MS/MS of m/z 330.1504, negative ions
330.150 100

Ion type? [M-H]-. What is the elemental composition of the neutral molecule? C15H21N7S. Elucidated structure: n12nc(-c3cc(C(C)C)[nH]n3)sc1nnc2CN1CCCCC1. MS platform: Orbitrap ID-X. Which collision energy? NCE 20.
